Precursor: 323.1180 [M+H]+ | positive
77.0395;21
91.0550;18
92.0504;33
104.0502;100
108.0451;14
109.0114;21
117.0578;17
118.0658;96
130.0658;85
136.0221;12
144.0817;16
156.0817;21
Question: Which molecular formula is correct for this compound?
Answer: C14H18N4O3S
Question: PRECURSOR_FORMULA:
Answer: C14H19N4O3S+
Question: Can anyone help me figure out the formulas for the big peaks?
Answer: 130.0658 C9H8N+, 118.0658 C8H8N+, 104.0502 C7H6N+
Question: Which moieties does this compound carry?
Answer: sulfone; aniline nitrogen; benzene ring; morpholine
Question: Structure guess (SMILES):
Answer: CS(=O)(=O)c1ccccc1N1CCOC(Cn2cncn2)C1
Question: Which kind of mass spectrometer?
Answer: Bruker timsTOF Pro 2
Question: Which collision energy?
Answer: 60 eV
Question: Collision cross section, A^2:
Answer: 168.2
